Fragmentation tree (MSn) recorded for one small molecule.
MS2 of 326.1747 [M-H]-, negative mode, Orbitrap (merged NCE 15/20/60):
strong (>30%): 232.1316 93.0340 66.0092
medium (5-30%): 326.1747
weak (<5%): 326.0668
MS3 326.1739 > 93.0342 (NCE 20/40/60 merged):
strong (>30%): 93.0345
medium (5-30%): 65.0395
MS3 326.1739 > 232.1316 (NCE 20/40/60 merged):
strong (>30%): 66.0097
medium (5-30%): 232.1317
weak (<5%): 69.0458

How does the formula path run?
C16H20N7O- -(C10H15N7)-> C6H5O-
C16H20N7O- -(C6H6O)-> C10H14N7-
Formula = C16H21N7O
Smiles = c1(NCC)nc(NCC)nc(N(C#N)CCOc2ccccc2)n1
